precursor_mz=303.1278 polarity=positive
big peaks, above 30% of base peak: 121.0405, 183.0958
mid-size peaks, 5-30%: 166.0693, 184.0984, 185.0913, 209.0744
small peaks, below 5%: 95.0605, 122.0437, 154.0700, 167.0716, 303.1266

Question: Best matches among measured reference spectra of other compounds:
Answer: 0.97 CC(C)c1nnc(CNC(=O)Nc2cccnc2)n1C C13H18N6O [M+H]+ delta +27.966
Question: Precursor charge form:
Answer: [M+H]+
Question: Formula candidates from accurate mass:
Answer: C15H18N4OS (+1.3 ppm), C14H23ClN2OS (-4.8 ppm), C14H22O5S (+5.7 ppm), C17H19ClN2O (+6.4 ppm); 40 CHNOPSFCl formulas within 10 ppm
Question: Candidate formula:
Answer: C15H18N4OS
Question: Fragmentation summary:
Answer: 183.0958 C9H15N2S+, 166.0693 C9H12NS+, 121.0405 C6H5N2O+
Question: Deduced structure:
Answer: Cc1nc2c(s1)CCCC2CNC(=O)Nc1cccnc1
Question: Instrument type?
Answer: Bruker timsTOF Pro 2
Question: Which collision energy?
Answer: 20 eV
Question: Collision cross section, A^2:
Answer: 172.0
